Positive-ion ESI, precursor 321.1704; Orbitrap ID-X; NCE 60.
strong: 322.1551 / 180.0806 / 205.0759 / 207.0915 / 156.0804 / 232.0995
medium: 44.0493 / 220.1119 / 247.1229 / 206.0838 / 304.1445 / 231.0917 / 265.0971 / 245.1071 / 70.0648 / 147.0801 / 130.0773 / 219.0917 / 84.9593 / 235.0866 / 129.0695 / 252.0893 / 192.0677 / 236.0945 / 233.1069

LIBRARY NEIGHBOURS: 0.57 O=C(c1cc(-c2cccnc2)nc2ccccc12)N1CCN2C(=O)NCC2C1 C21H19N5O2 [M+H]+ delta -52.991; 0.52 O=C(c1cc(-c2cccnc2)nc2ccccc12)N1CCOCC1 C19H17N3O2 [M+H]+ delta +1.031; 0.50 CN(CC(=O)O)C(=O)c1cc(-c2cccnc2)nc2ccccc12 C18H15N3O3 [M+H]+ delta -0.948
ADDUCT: [M+H]+
NEUTRAL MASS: 320.1637
FORMULA: C19H20N4O
FRAGMENTS: 232.0995 C16H12N2+; 207.0915 C14H11N2+; 205.0759 C14H9N2+
CLASS: Phenylpiperidines
SMILES: NC(=O)c1cccc2cn(-c3ccc(C4CCCNC4)cc3)nc12
NAME: Niraparib
